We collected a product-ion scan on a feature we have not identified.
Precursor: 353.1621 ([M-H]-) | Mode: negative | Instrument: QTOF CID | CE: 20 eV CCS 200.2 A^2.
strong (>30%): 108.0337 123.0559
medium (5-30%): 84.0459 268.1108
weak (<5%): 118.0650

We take [M-H]-, so the intact neutral weighs 353.1621 + 1.0073 = 354.1694 Da.
At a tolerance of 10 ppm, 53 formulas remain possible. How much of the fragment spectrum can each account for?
C19H22N4O3 +0.5 ppm, 100%
C12H22N10OS -1.4 ppm, 100%
C16H23FN4O4 -2.7 ppm, 100%
Result: C19H22N4O3 (+0.5 ppm, RDBE 11). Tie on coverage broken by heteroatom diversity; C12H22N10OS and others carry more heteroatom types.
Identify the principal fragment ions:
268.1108 C15H14N3O2-, loss of C4H7NO
123.0559 C6H7N2O-, loss of C13H14N2O2
108.0337 C5H4N2O-, loss of C14H17N2O2
84.0459 C4H6NO-, loss of C15H15N3O2
Substructures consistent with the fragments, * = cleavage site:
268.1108 *CC(NC(=O)Nc1cccnc1OC)c1ccccc1
123.0559 *Nc1cccnc1OC
108.0337 *Nc1cccnc1O*
84.0459 *N1CCCC1=O
The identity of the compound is COc1ncccc1NC(=O)NC(CN1CCCC1=O)c1ccccc1, formula C19H22N4O3.
